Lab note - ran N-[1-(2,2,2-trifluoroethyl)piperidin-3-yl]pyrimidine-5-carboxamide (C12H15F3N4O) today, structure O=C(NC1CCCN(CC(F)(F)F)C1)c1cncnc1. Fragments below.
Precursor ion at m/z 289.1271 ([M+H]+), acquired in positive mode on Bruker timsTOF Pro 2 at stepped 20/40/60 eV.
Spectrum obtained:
MINOR [0-5%]:
82.066 / 92.031 / 109.040 / 124.037 / 164.069
MODERATE [5-30%]:
79.030 / 83.011 / 107.025 / 110.022 / 112.037 / 138.053 / 181.095 / 190.098
MAJOR [30-100%]:
166.085 / 289.128
Collision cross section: 166.6
